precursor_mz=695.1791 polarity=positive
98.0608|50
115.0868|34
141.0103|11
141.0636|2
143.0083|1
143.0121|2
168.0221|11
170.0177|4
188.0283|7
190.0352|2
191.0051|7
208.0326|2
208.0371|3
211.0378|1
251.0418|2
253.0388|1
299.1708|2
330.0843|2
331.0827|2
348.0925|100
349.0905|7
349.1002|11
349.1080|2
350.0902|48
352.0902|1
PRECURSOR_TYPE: [2M+H]+
Proposed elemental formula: C14H16ClF2N3O3
Which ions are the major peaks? 141.0103 C7H6ClO+; 115.0868 C5H11N2O+; 98.0608 C5H8NO+
DBE: 7
Best-matching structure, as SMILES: CN1CC(NC(=O)NCc2cc(Cl)ccc2OC(F)F)CC1=O
Instrument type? Bruker timsTOF Pro 2
Which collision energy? stepped 20/40/60 eV
Collision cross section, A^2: 231.3
